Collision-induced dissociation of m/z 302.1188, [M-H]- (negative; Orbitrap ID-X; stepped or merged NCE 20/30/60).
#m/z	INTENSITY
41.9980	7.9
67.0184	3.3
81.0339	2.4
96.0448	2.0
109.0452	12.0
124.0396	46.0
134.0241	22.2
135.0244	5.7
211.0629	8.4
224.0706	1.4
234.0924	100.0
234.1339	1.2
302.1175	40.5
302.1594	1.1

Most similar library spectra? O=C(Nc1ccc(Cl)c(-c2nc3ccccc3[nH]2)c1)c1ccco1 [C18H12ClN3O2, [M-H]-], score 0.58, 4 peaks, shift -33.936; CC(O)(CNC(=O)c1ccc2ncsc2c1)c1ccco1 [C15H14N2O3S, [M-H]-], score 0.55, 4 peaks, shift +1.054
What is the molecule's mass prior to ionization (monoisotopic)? 303.1271
Formula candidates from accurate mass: C20H17NO2 (+0.5 ppm), C12H21N3O4S (+2.6 ppm), C17H18FNO3 (-3.3 ppm), C15H18ClN5 (+3.3 ppm), C10H23F2N3OS2 (+3.4 ppm); 19 CHNOPSFCl formulas within 5 ppm
Predicted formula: C17H18FNO3
Diagnostic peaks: 41.9980 = cyanate
SMILES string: O=C(Cc1ccc(F)cc1)NCC(O)(c1ccco1)C1CC1
